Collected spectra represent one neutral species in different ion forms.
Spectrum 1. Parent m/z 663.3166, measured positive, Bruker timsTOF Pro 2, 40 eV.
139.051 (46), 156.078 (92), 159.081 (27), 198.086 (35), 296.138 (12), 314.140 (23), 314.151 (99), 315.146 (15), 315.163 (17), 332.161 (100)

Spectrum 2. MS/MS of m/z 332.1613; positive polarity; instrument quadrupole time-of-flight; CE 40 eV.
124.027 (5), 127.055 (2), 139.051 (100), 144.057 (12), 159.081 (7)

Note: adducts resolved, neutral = 331.1547 from 663.3166 as [2M+H]+; 331.1540 from 332.1613 as [M+H]+.
FORMULA: C17H21N3O4
FRAGMENTS: from the [M+H]+ precursor, 159.081 C11H11O+, 144.057 C8H6N3+, 139.051 C6H7N2O2+, 124.027 C5H4N2O2+
SMILES: COc1cccc(C2CC(O)CN2C(=O)c2cc(OC)n(C)n2)c1
